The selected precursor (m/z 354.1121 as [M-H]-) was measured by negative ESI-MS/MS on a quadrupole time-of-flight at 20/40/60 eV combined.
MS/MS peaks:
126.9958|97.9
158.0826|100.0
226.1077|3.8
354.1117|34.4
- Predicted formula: C17H22ClNO5
- Precursor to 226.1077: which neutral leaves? C6H5ClO
- Structure, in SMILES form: O=C(O)CN(C(=O)CCCOc1ccccc1Cl)C1CCOCC1
